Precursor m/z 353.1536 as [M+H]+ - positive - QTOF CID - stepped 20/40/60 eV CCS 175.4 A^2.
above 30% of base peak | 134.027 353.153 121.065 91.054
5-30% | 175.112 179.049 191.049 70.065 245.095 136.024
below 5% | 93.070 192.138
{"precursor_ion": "C17H25N2O4S+", "fragments": "134.027 C4H8NO2S+, 121.065 C8H9O+, 91.054 C7H7+", "diagnostic_ions": "91.054 = benzyl/tropylium, 70.065 = pyrrolinium (proline/pyrrolidine immonium)", "formula": "C17H24N2O4S", "rdbe": "7", "name": "2-(2-{2-[(2-methoxyphenyl)methyl]pyrrolidin-1-yl}-2-oxoethyl)-1lambda6,2-thiazolidine-1,1-dione", "smiles": "c1(OC)ccccc1CC1CCCN1C(=O)CN1CCCS1(=O)=O"}
